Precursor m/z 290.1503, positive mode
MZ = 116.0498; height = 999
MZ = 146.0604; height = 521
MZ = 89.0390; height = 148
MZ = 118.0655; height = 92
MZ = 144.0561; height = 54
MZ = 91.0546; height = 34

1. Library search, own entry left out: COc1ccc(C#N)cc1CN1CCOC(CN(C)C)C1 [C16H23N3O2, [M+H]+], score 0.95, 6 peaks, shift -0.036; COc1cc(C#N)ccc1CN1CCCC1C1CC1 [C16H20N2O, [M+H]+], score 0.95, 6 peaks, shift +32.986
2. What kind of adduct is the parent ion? [M+H]+
3. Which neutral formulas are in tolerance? C15H19N3O3 (+1.3 ppm), C14H24ClNO3 (-5.0 ppm), C10H19F4N3O2 (+5.8 ppm); 19 CHNOPSFCl formulas within 10 ppm
4. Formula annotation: C15H19N3O3
5. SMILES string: N1(Cc2cc(C#N)ccc2OC)CCCC(O)(C(N)=O)C1
6. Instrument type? Bruker timsTOF Pro 2
7. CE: 40 eV
8. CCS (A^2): 169.6
